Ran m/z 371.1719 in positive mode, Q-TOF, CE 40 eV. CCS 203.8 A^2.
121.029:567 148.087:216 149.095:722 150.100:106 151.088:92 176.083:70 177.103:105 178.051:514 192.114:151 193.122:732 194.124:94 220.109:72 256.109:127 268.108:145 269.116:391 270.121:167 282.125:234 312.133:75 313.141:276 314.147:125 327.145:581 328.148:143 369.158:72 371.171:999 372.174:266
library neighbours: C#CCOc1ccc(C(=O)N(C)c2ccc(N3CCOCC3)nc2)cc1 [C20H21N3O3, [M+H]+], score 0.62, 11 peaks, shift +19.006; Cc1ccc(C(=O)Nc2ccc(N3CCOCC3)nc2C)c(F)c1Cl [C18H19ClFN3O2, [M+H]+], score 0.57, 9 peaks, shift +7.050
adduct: [M+H]+
neutral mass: 370.1641
formula: C19H22N4O4
precursor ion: C19H23N4O4+
smiles: Cc1nc(N2CCOCC2)ccc1NC(=O)c1ccc(OCC(N)=O)cc1
name: 4-(carbamoylmethoxy)-N-[2-methyl-6-(morpholin-4-yl)pyridin-3-yl]benzamide
